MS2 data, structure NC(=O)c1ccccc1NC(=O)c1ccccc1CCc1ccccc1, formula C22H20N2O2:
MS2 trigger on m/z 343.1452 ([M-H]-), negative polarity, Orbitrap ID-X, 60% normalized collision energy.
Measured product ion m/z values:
41.9979(100) (CNO-)
92.0497(73) (C6H6N-)
116.0496(6) (C8H6N-)
117.0448(87) (C7H5N2-)
118.0288(5) (C7H4NO-)
161.0341(5) (C8H5N2O2-)
191.0852(10) (C15H11-)
